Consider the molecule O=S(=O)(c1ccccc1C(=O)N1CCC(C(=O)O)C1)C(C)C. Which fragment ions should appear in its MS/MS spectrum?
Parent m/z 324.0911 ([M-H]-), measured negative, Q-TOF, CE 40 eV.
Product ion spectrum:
strong (>30%): 174.0922 [C11H12NO-] 141.0011 [C6H5O2S-] 120.0450 [C7H6NO-] 107.0164 [C3H7O2S-]
medium (5-30%): 63.9623 [O2S-]
weak (<5%): 183.0485 [C9H11O2S-] 114.0546 [C5H8NO2-] 93.0340 77.0385 [C6H5-]
